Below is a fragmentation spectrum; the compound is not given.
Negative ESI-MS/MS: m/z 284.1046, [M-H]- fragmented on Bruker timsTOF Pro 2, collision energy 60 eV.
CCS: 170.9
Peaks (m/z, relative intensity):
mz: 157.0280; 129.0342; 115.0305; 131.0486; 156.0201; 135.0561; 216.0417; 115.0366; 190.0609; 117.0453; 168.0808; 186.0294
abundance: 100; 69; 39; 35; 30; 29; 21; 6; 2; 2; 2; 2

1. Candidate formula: C15H15N3O3
2. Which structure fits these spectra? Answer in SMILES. COC(=O)c1cccc2[nH]c(NC(=O)C3=CCCC3)nc12
3. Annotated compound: methyl 2-(cyclopent-1-ene-1-amido)-1H-1,3-benzodiazole-4-carboxylate
